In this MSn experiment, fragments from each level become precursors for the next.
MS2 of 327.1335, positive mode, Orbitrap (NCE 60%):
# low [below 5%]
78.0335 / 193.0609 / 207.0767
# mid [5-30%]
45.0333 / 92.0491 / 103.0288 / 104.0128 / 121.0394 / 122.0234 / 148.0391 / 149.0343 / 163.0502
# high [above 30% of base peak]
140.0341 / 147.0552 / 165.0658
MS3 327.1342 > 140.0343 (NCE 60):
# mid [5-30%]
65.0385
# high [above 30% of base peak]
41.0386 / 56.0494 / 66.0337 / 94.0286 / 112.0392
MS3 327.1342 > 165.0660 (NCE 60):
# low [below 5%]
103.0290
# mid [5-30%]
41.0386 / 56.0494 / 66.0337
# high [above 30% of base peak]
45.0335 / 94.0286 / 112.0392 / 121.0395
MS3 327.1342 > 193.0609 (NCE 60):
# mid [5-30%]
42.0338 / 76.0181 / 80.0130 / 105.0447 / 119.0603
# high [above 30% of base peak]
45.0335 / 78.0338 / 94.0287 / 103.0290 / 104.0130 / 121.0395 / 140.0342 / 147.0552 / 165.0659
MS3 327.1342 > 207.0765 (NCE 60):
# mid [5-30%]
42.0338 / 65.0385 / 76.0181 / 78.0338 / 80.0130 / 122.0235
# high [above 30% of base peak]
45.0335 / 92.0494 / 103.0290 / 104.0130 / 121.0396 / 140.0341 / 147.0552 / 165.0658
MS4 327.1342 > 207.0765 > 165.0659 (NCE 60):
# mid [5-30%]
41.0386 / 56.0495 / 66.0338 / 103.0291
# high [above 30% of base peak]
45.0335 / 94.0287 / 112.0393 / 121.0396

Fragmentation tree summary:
C18H19N2O4+ -(C10H10O2)-> C8H9N2O2+
C18H19N2O4+ -(C9H10O)-> C9H9N2O3+
C18H19N2O4+ -(C8H8O)-> C10H11N2O3+ -(C2H2O)-> C8H9N2O2+
Precursor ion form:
[M+H]+
Proposed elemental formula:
C18H18N2O4
Write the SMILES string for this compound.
COC(=O)c1cccc(C(=O)N2CCOc3ccccc3C2C)n1
